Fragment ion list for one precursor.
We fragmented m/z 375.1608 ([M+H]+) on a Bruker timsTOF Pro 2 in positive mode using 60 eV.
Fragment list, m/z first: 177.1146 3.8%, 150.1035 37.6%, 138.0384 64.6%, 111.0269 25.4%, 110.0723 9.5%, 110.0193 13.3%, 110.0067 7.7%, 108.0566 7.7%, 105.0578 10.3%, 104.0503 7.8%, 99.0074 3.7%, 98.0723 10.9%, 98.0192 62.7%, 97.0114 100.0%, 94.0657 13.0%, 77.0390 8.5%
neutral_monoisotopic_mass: 374.1525. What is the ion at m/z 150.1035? C8H12N3+. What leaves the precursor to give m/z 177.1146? C8H10N2O2S. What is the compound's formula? C17H22N6O2S. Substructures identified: lactam; urea; pyrazole; thiazole. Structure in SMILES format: Cn1ccc(N2CCCC(NC(=O)NCc3nc(C4CC4)cs3)C2=O)n1.
